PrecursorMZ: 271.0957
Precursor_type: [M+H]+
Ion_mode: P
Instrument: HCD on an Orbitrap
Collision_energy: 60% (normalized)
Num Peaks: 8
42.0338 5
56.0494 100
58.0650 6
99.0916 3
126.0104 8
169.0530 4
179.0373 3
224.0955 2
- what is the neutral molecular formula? C11H15ClN4O2
- Report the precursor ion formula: C11H16ClN4O2+
- Number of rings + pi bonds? 6
